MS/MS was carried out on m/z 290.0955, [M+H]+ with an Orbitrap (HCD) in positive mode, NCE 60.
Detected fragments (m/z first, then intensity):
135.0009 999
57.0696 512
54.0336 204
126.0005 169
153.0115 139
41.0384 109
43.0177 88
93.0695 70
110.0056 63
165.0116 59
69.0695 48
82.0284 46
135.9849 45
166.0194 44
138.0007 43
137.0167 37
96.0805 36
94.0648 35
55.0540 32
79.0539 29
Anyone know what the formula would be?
C14H15N3O2S
Any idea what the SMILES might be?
CC(C)(C)c1cc(Cn2cnc3sccc3c2=O)no1
